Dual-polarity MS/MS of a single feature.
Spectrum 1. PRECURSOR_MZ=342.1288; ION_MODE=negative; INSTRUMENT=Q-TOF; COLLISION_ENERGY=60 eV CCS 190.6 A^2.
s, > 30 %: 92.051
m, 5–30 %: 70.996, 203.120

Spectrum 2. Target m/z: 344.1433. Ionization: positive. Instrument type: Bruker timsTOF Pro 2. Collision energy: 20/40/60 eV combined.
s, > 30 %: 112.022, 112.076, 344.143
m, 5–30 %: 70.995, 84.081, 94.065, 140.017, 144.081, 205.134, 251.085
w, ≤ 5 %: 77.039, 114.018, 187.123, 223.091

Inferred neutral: 343.1361 from 342.1288 as [M-H]-, 343.1360 from 344.1433 as [M+H]+
1. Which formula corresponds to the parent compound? C18H21N3O2S
2. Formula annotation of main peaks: from the [M+H]+ precursor, 205.134 C12H17N2O+, 140.017 C6H6NOS+, 112.076 C6H10NO+, 112.022 C5H6NS+, 84.081 C5H10N+
3. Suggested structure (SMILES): Cc1nc(CC(=O)N2CCC(C(=O)Nc3ccccc3)CC2)cs1
